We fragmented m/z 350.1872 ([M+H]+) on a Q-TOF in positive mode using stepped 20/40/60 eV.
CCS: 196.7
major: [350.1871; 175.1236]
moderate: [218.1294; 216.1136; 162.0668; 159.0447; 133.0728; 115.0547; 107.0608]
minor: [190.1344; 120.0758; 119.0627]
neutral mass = 349.1790
formula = C21H23N3O2
smiles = O=C(NCc1ccc(N2CCCCC2)nc1)C1=Cc2ccccc2OC1
